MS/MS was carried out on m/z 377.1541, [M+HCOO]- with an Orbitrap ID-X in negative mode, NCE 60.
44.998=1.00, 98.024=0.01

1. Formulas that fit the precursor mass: C18H24N2O2S (+0.1 ppm), C10H26ClFN6OS (-0.7 ppm), C15H22F6O (-4.8 ppm); 28 CHNOPSFCl formulas within 5 ppm
2. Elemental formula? C18H24N2O2S
3. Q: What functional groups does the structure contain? alcohol; urea; benzene ring; thiophene
4. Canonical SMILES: CC(O)(CNC(=O)NCCCc1ccccc1)Cc1ccsc1
